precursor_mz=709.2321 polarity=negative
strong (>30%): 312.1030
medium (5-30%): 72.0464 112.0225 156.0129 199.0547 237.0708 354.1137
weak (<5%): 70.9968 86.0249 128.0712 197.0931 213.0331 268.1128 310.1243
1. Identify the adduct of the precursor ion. [2M-H]-
2. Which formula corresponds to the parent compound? C15H21N3O5S
3. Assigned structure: CC(=O)N(CC(=O)O)CC1CN(C(=O)c2sc(C)nc2C)CCO1
4. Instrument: Bruker timsTOF Pro 2
5. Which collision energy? 60 eV
6. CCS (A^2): 248.0
